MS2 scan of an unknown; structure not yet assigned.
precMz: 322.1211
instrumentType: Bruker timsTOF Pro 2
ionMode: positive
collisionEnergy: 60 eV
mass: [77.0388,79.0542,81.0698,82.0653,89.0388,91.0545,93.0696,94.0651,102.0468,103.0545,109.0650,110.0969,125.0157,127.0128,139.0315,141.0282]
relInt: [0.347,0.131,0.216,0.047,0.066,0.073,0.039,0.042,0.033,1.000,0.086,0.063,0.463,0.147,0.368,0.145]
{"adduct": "[M+H]+", "formula": "C17H20ClNO3", "groups": "carboxylic acid; amide; benzene ring; piperidine; aryl chloride", "smiles": "O=C(O)C1CC12CCN(C(=O)CCc1ccccc1Cl)CC2"}
